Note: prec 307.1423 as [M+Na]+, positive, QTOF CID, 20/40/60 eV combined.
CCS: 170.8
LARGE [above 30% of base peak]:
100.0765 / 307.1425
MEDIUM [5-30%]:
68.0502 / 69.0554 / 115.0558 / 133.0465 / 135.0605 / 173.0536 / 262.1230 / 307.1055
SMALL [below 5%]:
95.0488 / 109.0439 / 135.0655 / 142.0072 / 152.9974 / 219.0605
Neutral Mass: 284.1525
Fragments: 262.1230 C16H17NNaO+, 135.0655 C6H10NNaO+, 115.0558 C9H7+, 100.0765 C5H10NO+, 68.0502 C4H6N+
Neutral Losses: CH3NO (formamide (or NH3 + CO)) to 262.1230
Diagnostic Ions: 100.0765 = methylene-morpholinium
Formula: C17H20N2O2
Smiles: c1ccn(C)c1C(=O)N1CCOCC1Cc1ccccc1
